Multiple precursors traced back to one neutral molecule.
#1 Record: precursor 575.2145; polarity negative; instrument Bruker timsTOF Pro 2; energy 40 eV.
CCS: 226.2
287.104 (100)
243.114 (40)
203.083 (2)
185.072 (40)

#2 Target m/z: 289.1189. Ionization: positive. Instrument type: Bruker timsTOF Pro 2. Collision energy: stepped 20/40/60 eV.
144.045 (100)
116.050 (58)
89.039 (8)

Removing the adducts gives 288.1109 from 575.2145 as [2M-H]-, 288.1116 from 289.1189 as [M+H]+.
MolecularFormula:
C15H16N2O4
What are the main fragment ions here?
from the [2M-H]- precursor, 287.104 C15H15N2O4-, 243.114 C14H15N2O2-, 185.072 C11H9N2O-
Translate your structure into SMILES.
O=C(O)CC1COCCN1C(=O)c1cccc2[nH]ccc12
